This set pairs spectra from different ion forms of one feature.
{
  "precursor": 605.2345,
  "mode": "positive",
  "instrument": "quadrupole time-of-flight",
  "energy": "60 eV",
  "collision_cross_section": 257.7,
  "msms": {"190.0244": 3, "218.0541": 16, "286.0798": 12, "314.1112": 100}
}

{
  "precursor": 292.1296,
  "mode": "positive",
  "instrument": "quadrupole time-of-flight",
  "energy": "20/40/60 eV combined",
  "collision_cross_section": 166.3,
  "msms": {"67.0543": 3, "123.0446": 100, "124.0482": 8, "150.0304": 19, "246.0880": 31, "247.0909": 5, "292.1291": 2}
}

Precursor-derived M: 291.1226 from 605.2345 as [2M+Na]+, 291.1223 from 292.1296 as [M+H]+.
FORMULA	C14H17N3O4
FRAGMENTS	from the [2M+Na]+ precursor, 314.1112 C14H17N3NaO4+; 286.0798 C12H13N3NaO4+; 218.0541 C8H9N3NaO3+
SMILES	CCOC(=O)c1cn(C)nc1NC(=O)c1oc(C)cc1C
